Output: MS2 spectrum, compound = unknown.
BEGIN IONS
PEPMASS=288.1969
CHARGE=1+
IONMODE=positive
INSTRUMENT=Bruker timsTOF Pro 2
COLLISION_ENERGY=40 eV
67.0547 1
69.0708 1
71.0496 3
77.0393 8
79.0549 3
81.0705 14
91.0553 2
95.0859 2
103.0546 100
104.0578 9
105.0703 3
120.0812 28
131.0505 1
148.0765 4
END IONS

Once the [M+H-CH3OH]+ adduct is accounted for, M = 288.1969 + 31.0189 = 319.2158 Da.
At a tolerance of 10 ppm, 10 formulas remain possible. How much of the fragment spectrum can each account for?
C19H29NO3 +3.4 ppm, 92%
C13H30N5O2P +6.7 ppm, 37%
C12H26FN7O2 +8.3 ppm, 35%
C19H29NO3 (+3.4 ppm, RDBE 6) gives the best fit to the product ions.
Given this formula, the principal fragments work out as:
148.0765 C9H10NO+, loss of C9H16O
120.0812 C8H10N+, loss of C10H16O2
105.0703 C8H9+, loss of C10H17NO2
103.0546 C8H7+, loss of C10H19NO2
81.0705 C6H9+, loss of C12H17NO2
77.0393 C6H5+, loss of C12H21NO2; phenyl
71.0496 C4H7O+, loss of C14H19NO
For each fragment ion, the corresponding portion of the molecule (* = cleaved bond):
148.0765 *NC(=O)C(*)(C)c1ccccc1
105.0703 *C(*)(C)c1ccccc1
103.0546 *C(*)(C)c1ccccc1
77.0393 *c1ccccc1
This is 2-methoxy-2-phenyl-N-{[2-(propan-2-yl)oxan-3-yl]methyl}propanamide (C19H29NO3): COC(C)(C(=O)NCC1CCCOC1C(C)C)c1ccccc1
